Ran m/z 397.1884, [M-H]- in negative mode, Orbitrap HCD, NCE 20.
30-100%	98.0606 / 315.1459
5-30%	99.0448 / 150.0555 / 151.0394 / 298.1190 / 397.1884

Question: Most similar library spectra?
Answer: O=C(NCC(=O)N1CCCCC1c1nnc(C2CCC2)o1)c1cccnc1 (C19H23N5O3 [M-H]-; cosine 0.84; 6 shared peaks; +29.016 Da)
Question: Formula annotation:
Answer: C21H26N4O4
Question: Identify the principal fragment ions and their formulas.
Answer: 315.1459 C16H19N4O3-; 298.1190 C16H16N3O3-; 150.0555 C8H8NO2-; 98.0606 C5H8NO-
Question: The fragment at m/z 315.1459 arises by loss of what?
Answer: C5H6O
Question: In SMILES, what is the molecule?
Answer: N1(C(=O)CNC(=O)c2cccc(OC)c2)CCCCC1c1nnc(C2CCC2)o1
